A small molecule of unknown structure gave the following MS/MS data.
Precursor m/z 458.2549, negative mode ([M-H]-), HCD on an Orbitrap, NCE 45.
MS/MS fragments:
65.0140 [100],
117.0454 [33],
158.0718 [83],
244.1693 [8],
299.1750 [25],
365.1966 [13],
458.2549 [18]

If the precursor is [M-H]-, then M = 458.2549 + 1.0073 = 459.2622 Da.
Formula: C27H33N5O2, -2.7 ppm, RDBE 14 (one of 45 candidates at 5 ppm).
Diagnostic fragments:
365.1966 C21H25N4O2-, loss of C6H7N
299.1750 C18H23N2O2-, loss of C9H9N3
244.1693 C16H22NO-, loss of C11H10N4O
158.0718 C9H8N3-, loss of C18H24N2O2
117.0454 C7H5N2-, loss of C20H27N3O2
65.0140 C3HN2-, loss of C24H31N3O2
Compound: Nc1c(C(=O)NCc2ccc(C(=O)NCCCC3CCCCC3)cc2)cnn1-c1ccccc1; Formula: C27H33N5O2
